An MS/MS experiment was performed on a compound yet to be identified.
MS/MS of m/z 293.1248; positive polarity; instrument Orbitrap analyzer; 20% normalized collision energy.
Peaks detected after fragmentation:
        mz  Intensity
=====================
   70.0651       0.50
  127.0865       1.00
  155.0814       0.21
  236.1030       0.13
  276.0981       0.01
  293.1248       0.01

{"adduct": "[M+H]+", "formula": "C13H16N4O4", "smiles": "NCC(=O)N1CCCC1C(=O)Nc1ccc([N+](=O)[O-])cc1"}
